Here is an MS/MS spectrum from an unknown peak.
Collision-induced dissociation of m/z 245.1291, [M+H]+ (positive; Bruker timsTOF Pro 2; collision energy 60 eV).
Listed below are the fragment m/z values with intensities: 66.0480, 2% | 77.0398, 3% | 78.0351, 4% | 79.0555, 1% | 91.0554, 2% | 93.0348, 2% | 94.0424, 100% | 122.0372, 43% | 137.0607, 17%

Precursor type [M+H]+; M(neutral) = 245.1291 - 1.0073 = 244.1218 Da.
10 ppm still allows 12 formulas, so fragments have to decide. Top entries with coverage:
C7H16N8S -0.2 ppm, 100%
C14H16N2O2 +2.6 ppm, 100%
C9H17ClN6 +6.1 ppm, 100%
The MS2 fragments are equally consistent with C14H16N2O2 and with C7H16N8S; C14H16N2O2 is the formula (+2.6 ppm, RDBE 8).
Given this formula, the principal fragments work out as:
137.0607 C8H9O2+, loss of C6H8N2
122.0372 C7H6O2+, loss of C7H11N2
94.0424 C6H6O+, loss of C8H11N2O
78.0351 C5H4N+, loss of C9H13NO2
Rough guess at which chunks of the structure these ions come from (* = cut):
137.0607 *Cc1ccc(OC)c(O)c1
122.0372 *c1ccc(OC)c(O)c1
94.0424 *c1ccc(*)c(O)c1
78.0351 *c1ccccn1
Pretty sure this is COc1ccc(CN(C)c2ccccn2)cc1O - formula checks out as C14H16N2O2.
